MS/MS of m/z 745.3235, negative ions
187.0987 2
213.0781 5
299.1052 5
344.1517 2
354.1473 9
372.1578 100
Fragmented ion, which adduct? [2M-H]-
Formula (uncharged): C20H19N7O
Please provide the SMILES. CCc1n[nH]c(-c2ccccc2NC(=O)c2ccc(-c3nnc(C)[nH]3)cc2)n1
MS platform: Bruker timsTOF Pro 2
Collision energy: 60 eV
CCS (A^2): 268.5
